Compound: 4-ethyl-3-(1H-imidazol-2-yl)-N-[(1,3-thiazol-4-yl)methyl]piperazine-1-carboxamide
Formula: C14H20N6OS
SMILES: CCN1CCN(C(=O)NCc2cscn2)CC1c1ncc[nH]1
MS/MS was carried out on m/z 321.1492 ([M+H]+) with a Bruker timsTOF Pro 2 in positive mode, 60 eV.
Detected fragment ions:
peak(69.044, 72) <C3H5N2+>
peak(70.995, 115)
peak(81.044, 23) <C4H5N2+>
peak(82.052, 37) <C4H6N2+>
peak(83.060, 431) <C4H7N2+>
peak(84.068, 686) <C4H8N2+>
peak(84.081, 431) <C5H10N+>
peak(95.061, 37) <C5H7N2+>
peak(96.069, 172) <C5H8N2+>
peak(97.076, 120) <C5H9N2+>
peak(98.006, 999) <C4H4NS+>
peak(99.092, 50) <C5H11N2+>
peak(111.092, 641) <C6H11N2+>
peak(113.108, 391) <C6H13N2+>
peak(141.012, 37) <C5H5N2OS+>
Ion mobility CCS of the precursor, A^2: 172.3
